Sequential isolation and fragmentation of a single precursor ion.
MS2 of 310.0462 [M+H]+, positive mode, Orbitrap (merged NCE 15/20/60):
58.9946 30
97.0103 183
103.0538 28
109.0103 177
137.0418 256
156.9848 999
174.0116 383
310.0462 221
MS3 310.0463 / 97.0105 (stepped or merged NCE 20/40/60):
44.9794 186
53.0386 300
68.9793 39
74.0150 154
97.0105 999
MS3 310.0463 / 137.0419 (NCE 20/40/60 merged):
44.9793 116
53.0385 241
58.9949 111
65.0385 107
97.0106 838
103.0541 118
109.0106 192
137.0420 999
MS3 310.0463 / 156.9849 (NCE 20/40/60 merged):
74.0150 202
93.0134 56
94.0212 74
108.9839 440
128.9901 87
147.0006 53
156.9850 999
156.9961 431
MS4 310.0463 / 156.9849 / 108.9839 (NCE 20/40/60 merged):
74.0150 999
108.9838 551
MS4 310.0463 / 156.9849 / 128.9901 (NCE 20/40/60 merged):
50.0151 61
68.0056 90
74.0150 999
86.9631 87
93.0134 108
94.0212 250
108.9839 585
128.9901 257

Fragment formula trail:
C15H14ClFNOS+, minus C10H9ClFNO gives C5H5S+
C15H14ClFNOS+, minus C7H5ClFNO gives C8H9S+
C15H14ClFNOS+, minus C8H11NS gives C7H3ClFO+, minus CHFO gives C6H2Cl+
C15H14ClFNOS+, minus C8H11NS gives C7H3ClFO+, minus CO gives C6H3ClF+
Which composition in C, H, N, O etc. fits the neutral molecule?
C15H13ClFNOS
Which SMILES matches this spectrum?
O=C(NCC1(c2cccs2)CC1)c1c(F)cccc1Cl
